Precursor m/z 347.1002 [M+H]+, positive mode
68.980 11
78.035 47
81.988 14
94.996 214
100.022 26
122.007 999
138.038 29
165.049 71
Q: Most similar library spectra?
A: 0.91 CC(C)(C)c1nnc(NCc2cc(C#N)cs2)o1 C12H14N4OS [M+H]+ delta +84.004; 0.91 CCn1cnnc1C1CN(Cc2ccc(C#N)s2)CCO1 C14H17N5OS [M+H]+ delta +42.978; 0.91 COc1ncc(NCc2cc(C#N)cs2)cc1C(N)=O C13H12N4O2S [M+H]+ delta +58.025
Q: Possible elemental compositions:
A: C9H16F2N4O8 (-2.0 ppm), C16H18N4OS2 (+2.1 ppm), C16H12F6N2 (+7.1 ppm), C16H21ClFO3P (+8.2 ppm); 100 CHNOPSFCl formulas within 10 ppm
Q: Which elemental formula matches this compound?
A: C16H18N4OS2
Q: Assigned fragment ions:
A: 165.049 C8H9N2S+, 122.007 C6H4NS+, 94.996 C5H3S+, 78.035 C5H4N+
Q: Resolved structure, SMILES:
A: CC(=O)NC1(c2nc(C)cs2)CCN(Cc2ccc(C#N)s2)C1
Q: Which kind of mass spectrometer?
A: Bruker timsTOF Pro 2
Q: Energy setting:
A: 60 eV
Q: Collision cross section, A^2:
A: 184.4
